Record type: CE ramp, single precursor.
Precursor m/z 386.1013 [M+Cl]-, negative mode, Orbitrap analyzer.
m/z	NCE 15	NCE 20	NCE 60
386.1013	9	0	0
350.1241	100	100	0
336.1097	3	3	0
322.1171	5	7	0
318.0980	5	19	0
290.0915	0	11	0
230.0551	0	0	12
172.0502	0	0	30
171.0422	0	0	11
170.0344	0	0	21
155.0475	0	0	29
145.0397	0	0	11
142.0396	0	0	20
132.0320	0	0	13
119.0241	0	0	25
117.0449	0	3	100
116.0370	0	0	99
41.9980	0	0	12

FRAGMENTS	350.1241 C18H16N5O3-; 318.0980 C17H12N5O2-; 41.9980 CNO-
FORMULA	C18H17N5O3
SMILES	c1ccccc1CC(NC(=O)c1cccc(-n2cnnn2)c1)C(=O)OC
